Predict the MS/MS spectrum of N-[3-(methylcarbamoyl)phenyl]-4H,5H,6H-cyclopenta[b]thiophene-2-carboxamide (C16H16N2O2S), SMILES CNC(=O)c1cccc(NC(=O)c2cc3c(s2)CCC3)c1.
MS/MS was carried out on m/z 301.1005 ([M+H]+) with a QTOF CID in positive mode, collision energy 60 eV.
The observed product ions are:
77.039 13; 79.055 19;
97.011 5; 123.027 21;
151.022 100
